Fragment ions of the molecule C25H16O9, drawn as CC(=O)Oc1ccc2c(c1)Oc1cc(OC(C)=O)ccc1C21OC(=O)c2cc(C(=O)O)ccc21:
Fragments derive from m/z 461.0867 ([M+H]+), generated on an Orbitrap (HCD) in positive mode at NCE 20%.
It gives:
| m/z | rel. int. |
|---|---|
| 119.0849 | 7 |
| 377.0653 | 91 |
| 419.0757 | 100 |
| 461.0858 | 10 |
